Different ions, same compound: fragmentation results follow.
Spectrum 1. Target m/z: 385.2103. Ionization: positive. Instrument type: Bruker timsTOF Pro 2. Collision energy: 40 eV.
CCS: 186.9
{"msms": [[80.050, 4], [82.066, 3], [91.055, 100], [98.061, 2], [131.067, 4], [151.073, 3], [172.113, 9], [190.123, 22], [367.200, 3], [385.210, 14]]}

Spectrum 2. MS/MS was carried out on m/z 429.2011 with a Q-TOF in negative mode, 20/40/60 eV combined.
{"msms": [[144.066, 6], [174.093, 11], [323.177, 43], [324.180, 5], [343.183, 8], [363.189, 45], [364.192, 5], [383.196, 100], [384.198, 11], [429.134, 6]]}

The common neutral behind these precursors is 384.2030 from 385.2103 as [M+H]+; 384.2029 from 429.2011 as [M+HCOO]-.
What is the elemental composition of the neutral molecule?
C20H27F3N2O2
Annotate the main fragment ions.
from the [M+HCOO]- precursor, 383.196 C20H26F3N2O2-; 363.189 C20H25F2N2O2-; 343.183 C20H24FN2O2-; 174.093 C11H12NO-
2D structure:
C1CCC(C(=O)NCC2CC(O)CN2Cc2ccccc2)C(C(F)(F)F)C1
